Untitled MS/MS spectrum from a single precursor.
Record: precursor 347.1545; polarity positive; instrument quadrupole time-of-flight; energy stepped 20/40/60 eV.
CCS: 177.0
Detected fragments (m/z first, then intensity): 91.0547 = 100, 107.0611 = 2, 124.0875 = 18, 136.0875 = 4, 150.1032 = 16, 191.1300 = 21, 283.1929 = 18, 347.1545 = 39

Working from [M+H]+: M = 347.1545 - 1.0073 = 346.1472 Da.
My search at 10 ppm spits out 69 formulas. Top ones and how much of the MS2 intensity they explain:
C14H23FN4O3S -0.8 ppm, 100%
C15H27N2O3PS -2.2 ppm, 100%
C17H22N4O2S +2.5 ppm, 100%
C16H27ClN2O2S -2.8 ppm, 100%
Coverage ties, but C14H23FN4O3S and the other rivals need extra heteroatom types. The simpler C17H22N4O2S is right (+2.5 ppm; RDBE 9).
Proposed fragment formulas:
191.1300 C10H15N4+, loss of C7H8O2S
150.1032 C8H12N3+, loss of C9H11NO2S
136.0875 C7H10N3+, loss of C10H13NO2S
124.0875 C6H10N3+, loss of C11H13NO2S
91.0547 C7H7+, loss of C10H16N4O2S; benzyl/tropylium
Proposed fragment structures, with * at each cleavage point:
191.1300 *N1CCN(c2ncc(C)c(C)n2)CC1
124.0875 *N(*)c1ncc(C)c(C)n1
91.0547 *Cc1ccccc1
Compound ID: 4,5-dimethyl-2-(4-phenylmethanesulfonylpiperazin-1-yl)pyrimidine; molecular formula C17H22N4O2S; SMILES Cc1cnc(N2CCN(S(=O)(=O)Cc3ccccc3)CC2)nc1C
